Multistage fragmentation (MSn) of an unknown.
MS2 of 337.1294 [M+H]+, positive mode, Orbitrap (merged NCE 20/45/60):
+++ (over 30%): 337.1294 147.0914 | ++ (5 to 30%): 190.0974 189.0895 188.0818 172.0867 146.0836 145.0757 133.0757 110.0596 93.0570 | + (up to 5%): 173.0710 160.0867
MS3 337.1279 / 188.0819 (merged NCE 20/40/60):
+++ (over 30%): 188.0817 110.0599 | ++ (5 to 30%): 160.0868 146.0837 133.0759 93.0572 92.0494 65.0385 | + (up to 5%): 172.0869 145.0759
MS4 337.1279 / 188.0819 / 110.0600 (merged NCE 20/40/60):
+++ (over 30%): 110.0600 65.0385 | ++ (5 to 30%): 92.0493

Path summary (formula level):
C18H17N4O3+, minus C8H7NO2 gives C10H10N3O+
{"formula": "C18H16N4O3", "smiles": "Cc1ccn2c(C(=O)NN=Cc3ccc4c(c3)OCO4)c(C)nc2c1"}
